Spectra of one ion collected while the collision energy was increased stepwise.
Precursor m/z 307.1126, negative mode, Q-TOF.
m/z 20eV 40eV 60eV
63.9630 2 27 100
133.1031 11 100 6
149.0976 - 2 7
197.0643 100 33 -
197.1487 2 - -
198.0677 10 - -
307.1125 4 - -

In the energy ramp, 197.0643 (C10H13O2S-) starts as the base peak and 63.9630 (O2S-) ends as it.
{"adduct": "[M-H]-", "fragments": "197.0643 C10H13O2S-; 133.1031 C10H13-; 63.9630 O2S-", "formula": "C15H20N2O3S", "smiles": "Cc1cc(C)c(C)c(S(=O)(=O)Nc2c(C)noc2C)c1C"}
